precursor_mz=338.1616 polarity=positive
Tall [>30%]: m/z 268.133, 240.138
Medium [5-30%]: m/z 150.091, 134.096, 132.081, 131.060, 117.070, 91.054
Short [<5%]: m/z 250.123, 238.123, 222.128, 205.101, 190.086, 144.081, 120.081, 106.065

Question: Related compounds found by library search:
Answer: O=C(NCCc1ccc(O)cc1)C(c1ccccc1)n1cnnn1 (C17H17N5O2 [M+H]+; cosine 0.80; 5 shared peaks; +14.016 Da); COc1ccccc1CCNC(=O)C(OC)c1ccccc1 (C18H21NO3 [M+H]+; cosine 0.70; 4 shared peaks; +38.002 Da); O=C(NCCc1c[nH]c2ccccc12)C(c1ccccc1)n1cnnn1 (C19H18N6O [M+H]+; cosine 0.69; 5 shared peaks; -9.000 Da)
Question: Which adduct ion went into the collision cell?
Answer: [M+H]+
Question: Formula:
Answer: C18H19N5O2
Question: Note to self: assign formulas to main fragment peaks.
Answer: 268.133 C17H18NO2+; 240.138 C16H18NO+; 150.091 C9H12NO+
Question: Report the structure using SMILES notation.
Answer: O=C(NC(CO)Cc1ccccc1)C(c1ccccc1)n1cnnn1
Question: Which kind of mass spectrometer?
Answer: Orbitrap ID-X
Question: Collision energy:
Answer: 20% (normalized)
